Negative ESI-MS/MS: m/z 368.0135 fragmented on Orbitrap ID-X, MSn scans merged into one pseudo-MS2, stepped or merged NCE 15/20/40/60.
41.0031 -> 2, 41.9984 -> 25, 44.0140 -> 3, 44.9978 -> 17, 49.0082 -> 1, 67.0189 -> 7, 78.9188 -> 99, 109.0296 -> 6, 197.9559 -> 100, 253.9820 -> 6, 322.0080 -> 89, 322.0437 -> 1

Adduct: [M+HCOO]-
Formula: C14H14BrNO3
Smiles: C(CNC(=O)c1cccc(Br)c1)C(O)c1ccoc1
